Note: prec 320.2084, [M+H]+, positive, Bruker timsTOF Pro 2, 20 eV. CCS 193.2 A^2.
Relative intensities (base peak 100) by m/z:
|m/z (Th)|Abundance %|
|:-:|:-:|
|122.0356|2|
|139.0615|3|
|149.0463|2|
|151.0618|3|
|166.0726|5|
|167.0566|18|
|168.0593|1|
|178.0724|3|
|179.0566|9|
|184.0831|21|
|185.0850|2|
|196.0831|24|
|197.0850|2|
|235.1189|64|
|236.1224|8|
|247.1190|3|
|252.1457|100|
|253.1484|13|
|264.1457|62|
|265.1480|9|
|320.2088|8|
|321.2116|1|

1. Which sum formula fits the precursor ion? C16H26N5O2+
2. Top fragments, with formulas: 264.1457 C12H18N5O2+; 252.1457 C11H18N5O2+; 235.1189 C11H15N4O2+; 196.0831 C7H10N5O2+; 184.0831 C6H10N5O2+
3. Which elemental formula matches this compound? C16H25N5O2
4. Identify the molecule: N-cyclopentyl-2-(4-{[(3-methylbut-2-en-1-yl)carbamoyl]amino}-1H-pyrazol-1-yl)acetamide
5. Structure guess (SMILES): CC(C)=CCNC(=O)Nc1cnn(CC(=O)NC2CCCC2)c1
